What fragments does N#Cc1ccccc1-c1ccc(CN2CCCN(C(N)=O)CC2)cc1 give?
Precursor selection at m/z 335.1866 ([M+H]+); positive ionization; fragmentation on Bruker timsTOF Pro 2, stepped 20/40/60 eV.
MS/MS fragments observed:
>30%: 192.0812 [C14H10N+],292.1814 [C19H22N3+]
5-30%: 165.0700 [C13H9+],190.0654 [C14H8N+],191.0727 [C14H9N+]
<5%: 99.0921 [C5H11N2+],152.0623 [C12H8+],177.0575 [C13H7N+]
CCS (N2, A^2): 178.8
